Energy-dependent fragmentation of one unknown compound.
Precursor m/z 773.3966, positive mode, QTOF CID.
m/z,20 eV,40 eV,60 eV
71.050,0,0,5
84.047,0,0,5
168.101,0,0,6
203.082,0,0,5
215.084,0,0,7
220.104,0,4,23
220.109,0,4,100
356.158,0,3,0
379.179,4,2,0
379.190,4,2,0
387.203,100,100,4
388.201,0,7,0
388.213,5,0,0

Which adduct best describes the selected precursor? [2M+H]+
MS2 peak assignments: 220.109 C11H14N3O2+
What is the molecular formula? C20H26N4O4
Identity: 3-methyl-N-[6-oxo-2-(oxolan-2-yl)piperidin-3-yl]-6-(propan-2-yl)-[1,2]oxazolo[5,4-b]pyridine-4-carboxamide
Structure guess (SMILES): Cc1noc2nc(C(C)C)cc(C(=O)NC3CCC(=O)NC3C3CCCO3)c12
